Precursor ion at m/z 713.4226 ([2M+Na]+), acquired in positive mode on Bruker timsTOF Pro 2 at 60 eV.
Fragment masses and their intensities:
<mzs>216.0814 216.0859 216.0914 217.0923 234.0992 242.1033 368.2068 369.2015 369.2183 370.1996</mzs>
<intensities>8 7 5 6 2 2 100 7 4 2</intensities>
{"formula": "C18H27N5O2", "name": "N-{3-ethoxyspiro[3.4]octan-1-yl}-5-(methoxymethyl)-N-methyl-[1,2,4]triazolo[1,5-a]pyrimidin-7-amine", "smiles": "C1C(OCC)C2(CCCC2)C1N(C)c1cc(COC)nc2ncnn12"}
